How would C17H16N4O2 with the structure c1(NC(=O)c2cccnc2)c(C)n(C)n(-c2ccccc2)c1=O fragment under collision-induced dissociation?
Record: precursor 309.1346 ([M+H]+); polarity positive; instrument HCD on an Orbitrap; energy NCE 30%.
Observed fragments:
mass;I;Ion
78.034;3;C5H4N+
92.049;6;
106.029;100;C6H4NO+
119.060;2;
145.076;3;C9H9N2+
157.076;5;C10H9N2+
159.055;7;
159.092;4;C10H11N2+
173.071;3;C10H9N2O+
185.071;2;C11H9N2O+
291.124;58;C17H15N4O+
